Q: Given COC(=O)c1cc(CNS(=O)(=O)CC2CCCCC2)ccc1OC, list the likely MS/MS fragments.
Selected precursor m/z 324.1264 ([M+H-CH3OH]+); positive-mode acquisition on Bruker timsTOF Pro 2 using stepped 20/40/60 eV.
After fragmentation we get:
• 77.0388	8 C6H5+
• 79.0542	7 C6H7+
• 89.0387	15 C7H5+
• 105.0576	7 C7H7N+
• 106.0654	26 C7H8N+
• 134.0604	43 C8H8NO+
• 164.0714	25 C9H10NO2+
• 324.1266	100 C16H22NO4S+
Ion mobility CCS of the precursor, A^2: 184.3
